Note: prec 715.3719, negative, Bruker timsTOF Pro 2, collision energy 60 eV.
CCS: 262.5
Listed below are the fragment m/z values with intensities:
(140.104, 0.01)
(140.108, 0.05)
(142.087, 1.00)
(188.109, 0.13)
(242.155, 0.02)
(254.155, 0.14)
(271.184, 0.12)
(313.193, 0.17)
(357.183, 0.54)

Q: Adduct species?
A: [2M-H]-
Q: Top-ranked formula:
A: C20H26N2O4
Q: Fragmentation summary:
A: 357.183 C20H25N2O4-, 313.193 C19H25N2O2-, 142.087 C7H12NO2-
Q: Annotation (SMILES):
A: CC(=O)N1CCc2ccccc2C1CC(=O)N1CC(C(=O)O)CC1(C)C
